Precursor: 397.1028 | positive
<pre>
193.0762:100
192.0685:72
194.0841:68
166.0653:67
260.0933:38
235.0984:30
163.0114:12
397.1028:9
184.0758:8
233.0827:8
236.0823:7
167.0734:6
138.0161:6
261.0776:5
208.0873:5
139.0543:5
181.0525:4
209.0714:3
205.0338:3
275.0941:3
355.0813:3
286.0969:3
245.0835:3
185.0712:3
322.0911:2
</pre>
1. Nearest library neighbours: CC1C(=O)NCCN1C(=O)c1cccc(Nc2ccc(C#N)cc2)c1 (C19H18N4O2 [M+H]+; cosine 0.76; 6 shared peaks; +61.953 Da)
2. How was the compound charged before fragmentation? [M+H]+
3. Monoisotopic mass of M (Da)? 396.0946
4. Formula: C19H11F3N6O
5. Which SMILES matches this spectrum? FC(F)(F)c1cc(Oc2ccc(-n3ncc4ccccc43)cc2)n2ncnc2n1
6. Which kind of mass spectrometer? Orbitrap ID-X
7. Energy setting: NCE 45%
